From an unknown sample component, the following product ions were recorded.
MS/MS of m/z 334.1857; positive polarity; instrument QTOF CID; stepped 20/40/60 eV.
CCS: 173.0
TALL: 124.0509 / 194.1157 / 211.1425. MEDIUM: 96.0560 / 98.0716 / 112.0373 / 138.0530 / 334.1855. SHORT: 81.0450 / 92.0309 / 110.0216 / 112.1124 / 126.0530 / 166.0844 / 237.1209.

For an [M+H]+ ion, the uncharged species has mass 334.1857 - 1.0073 = 333.1784 Da.
Formula: C14H22F3N5O, +2.3 ppm, RDBE 5 (one of 24 candidates at 10 ppm).
Subformula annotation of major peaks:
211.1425 C9H18F3N2+, loss of C5H5N3O
194.1157 C9H15F3N+, loss of C5H8N4O
166.0844 C7H11F3N+, loss of C7H12N4O
138.0530 C5H7F3N+, loss of C9H16N4O
126.0530 C4H7F3N+, loss of C10H16N4O
124.0509 C5H6N3O+, loss of C9H17F3N2
112.0373 C3H5F3N+, loss of C11H18N4O
98.0716 C4H8N3+, loss of C10H15F3N2O
96.0560 C4H6N3+, loss of C10H17F3N2O
Annotation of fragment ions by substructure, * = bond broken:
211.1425 *NCCC1CCN(CC(F)(F)F)CC1
194.1157 *CCC1CCN(CC(F)(F)F)CC1
166.0844 *C1CCN(CC(F)(F)F)CC1
124.0509 *C(=O)Nc1ccn(C)n1
Pretty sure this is Cn1ccc(NC(=O)NCCC2CCN(CC(F)(F)F)CC2)n1 - formula checks out as C14H22F3N5O.
